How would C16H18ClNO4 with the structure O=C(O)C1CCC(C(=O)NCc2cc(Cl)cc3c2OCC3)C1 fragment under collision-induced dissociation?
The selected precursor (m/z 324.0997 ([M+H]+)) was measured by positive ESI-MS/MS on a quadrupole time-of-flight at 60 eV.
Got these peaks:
short: 102.047
medium: 131.050 132.058
tall: 77.039 103.055 139.031 167.026
